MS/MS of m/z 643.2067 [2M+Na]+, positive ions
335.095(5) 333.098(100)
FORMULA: C15H19ClN2O3
INSTRUMENT: Bruker timsTOF Pro 2
COLLISION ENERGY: 40 eV
CCS: 236.2
